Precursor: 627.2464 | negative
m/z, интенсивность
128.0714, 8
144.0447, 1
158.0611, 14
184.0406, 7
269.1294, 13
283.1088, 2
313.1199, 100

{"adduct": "[2M-H]-", "formula": "C17H18N2O4", "fragments": "313.1199 C17H17N2O4-, 269.1294 C16H17N2O2-, 158.0611 C10H8NO-", "smiles": "CC1(C(=O)O)CCN(C(=O)Cn2ccc(=O)c3ccccc32)C1", "instrument": "Bruker timsTOF Pro 2", "collision_energy": "stepped 20/40/60 eV", "ccs": "245.6"}
